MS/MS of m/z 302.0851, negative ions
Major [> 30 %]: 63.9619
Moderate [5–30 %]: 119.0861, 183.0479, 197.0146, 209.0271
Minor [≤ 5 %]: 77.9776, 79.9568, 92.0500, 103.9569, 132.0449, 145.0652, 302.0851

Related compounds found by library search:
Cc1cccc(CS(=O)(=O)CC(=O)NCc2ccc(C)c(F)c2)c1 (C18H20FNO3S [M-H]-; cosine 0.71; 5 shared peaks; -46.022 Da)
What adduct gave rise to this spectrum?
[M-H]-
Molecular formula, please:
C16H17NO3S
Annotated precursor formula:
C16H16NO3S-
How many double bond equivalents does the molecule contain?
9
2D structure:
Cc1ccc(CS(=O)(=O)CC(=O)Nc2ccccc2)cc1
Instrument:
Orbitrap ID-X
Collision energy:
NCE 30%
